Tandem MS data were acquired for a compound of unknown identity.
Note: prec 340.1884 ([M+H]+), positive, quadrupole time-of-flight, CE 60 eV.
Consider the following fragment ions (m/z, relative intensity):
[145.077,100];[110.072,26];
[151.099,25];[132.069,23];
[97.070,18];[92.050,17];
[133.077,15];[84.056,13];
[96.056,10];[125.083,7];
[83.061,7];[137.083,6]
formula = C17H21N7O
smiles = Cc1nnc2n1CC(C(=O)NCCc1nc3ccccc3[nH]1)N(C)C2
